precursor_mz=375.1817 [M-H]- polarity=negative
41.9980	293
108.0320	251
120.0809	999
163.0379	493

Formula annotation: C22H24N4O2
Main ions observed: 163.0379 C7H5N3O2-; 120.0809 C8H10N-; 41.9980 CNO-
Suggested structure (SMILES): Cc1cccc(C)c1NC(=O)CNC(=O)c1cnn(Cc2ccccc2)c1C
Which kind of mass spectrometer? Orbitrap ID-X
Energy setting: 60% (normalized)
